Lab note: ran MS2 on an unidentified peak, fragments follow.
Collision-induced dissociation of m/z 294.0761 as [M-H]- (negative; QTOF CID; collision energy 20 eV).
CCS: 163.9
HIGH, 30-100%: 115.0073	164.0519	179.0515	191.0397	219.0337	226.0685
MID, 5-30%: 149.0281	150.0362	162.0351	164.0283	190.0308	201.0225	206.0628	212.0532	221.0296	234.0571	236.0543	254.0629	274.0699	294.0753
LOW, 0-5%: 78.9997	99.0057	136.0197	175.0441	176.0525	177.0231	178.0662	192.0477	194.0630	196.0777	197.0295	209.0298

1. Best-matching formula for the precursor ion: C12H12F4NO3-
2. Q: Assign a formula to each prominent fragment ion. 274.0699 C12H11F3NO3-, 254.0629 C12H10F2NO3-, 234.0571 C12H9FNO3-, 226.0685 C11H10F2NO2-, 179.0515 C10H8FO2-, 164.0519 C9H7FNO-, 149.0281 C8H4FNO-, 115.0073 C4H2FNO2-
3. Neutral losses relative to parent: FH (hydrogen fluoride) to 274.0699
4. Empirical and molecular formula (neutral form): C12H13F4NO3
5. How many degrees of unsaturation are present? 5
6. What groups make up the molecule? amide; methoxy; benzene ring; trifluoromethyl; aryl fluoride
7. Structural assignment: c1cc(OC)c(F)cc1CNC(=O)COCC(F)(F)F
